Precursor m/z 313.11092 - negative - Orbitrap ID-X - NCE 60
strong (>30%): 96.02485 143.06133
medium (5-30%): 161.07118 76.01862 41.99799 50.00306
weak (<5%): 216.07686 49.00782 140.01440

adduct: [M-H]-
candidate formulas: C16H15FN4O2 (+0.9 ppm), C13H24F2O2S2 (-1.2 ppm), C9H15FN10S (-1.3 ppm), C16H23FOS2 (+2.4 ppm); 21 CHNOPSFCl formulas within 5 ppm
formula: C16H15FN4O2
fragments: 143.06133 C9H7N2-, 96.02485 C5H3FN-, 76.01862 C5H2N-, 50.00306 C3N-, 41.99799 CNO-
diagnostic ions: 41.99799 = cyanate
smiles: O=C(NCc1cncc(N2CCCC2=O)c1)c1cncc(F)c1
